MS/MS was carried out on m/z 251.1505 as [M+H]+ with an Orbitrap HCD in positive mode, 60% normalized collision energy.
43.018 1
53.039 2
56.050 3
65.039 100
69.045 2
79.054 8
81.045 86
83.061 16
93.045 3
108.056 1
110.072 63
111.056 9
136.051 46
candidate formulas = C12H18N4O2 (+1.0 ppm), C12H26OS2 (+2.9 ppm), C9H19FN4O3 (-3.6 ppm), C7H19ClN8 (+4.4 ppm)
formula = C12H18N4O2
fragments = 110.072 C5H8N3+, 81.045 C4H5N2+, 65.039 C5H5+
smiles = O=C(NCCC1(O)CCC1)NCc1cccnn1
